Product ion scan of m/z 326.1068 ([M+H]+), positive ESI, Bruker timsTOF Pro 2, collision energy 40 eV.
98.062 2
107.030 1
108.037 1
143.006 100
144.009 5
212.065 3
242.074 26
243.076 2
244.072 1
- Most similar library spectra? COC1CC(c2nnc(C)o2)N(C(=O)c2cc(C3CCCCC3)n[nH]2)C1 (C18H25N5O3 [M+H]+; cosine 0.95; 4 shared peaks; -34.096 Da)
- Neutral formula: C15H17ClFN3O2
- Determine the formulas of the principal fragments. 242.074 C12H14ClFNO+; 212.065 C11H12ClFN+; 143.006 C7H5ClF+
- How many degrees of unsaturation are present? 8
- Output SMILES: Cc1noc(C2C(C)OCCN2Cc2cccc(Cl)c2F)n1
